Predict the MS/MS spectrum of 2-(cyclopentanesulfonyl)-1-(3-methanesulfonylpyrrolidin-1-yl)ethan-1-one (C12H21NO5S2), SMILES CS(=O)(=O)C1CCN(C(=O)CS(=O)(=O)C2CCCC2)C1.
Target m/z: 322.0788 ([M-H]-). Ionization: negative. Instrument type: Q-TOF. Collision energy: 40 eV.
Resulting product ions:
MZ  Relative intensity
63.963  148
78.986  1000
110.061  45
147.049  20
173.028  190
242.085  26
